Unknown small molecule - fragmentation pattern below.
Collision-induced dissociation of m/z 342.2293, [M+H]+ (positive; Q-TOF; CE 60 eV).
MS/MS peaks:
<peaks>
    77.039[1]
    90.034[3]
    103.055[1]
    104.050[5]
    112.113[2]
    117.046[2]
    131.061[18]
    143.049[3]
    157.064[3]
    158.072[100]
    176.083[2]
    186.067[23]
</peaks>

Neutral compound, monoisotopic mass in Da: 341.2216. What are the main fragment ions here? 186.067 C10H8N3O+; 158.072 C9H8N3+; 131.061 C8H7N2+; 90.034 C6H4N+. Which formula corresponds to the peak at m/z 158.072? C9H8N3+. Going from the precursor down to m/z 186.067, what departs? C9H20N2. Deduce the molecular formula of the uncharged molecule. C19H27N5O. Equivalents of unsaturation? 9. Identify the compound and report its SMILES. CC1CCCN(CCCNC(=O)c2cncc(-c3cnn(C)c3)c2)C1.
